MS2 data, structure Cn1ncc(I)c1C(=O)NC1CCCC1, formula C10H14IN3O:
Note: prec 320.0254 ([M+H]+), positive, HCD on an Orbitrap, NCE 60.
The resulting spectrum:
dominant (above 30% of base peak) at m/z 82.052.
intermediate (5-30%) at m/z 69.069	81.044	124.050	208.957	234.936.
